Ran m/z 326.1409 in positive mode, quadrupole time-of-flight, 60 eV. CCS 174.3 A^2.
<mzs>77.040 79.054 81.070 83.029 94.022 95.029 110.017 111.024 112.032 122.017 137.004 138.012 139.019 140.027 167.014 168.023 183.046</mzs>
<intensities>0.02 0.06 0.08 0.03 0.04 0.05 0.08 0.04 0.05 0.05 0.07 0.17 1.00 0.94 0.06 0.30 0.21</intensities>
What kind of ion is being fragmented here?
[M+H]+
Mass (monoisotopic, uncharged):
325.1326
Best-fit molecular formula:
C16H20FNO5
Which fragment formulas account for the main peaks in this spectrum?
183.046 C9H8FO3+, 140.027 C7H5FO2+, 139.019 C7H4FO2+
Enter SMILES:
COc1ccc(F)c(C(=O)NC2CCC(C(=O)O)CC2)c1OC
Identify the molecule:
4-(6-fluoro-2,3-dimethoxybenzamido)cyclohexane-1-carboxylic acid
